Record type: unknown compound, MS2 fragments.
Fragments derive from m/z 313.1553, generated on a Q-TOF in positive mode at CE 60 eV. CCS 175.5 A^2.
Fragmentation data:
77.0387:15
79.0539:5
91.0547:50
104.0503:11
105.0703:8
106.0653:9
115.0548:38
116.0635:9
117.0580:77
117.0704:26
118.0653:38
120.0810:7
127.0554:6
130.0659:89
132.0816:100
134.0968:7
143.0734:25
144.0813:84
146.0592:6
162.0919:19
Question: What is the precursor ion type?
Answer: [M+H]+
Question: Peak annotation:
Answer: 144.0813 C10H10N+, 132.0816 C9H10N+, 130.0659 C9H8N+, 117.0580 C8H7N+, 91.0547 C7H7+
Question: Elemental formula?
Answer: C18H20N2O3
Question: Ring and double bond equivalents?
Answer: 10
Question: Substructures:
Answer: amide; alcohol; methoxy; aniline nitrogen; benzene ring
Question: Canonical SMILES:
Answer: COc1cccc(NC(=O)CN2CC(O)Cc3ccccc32)c1
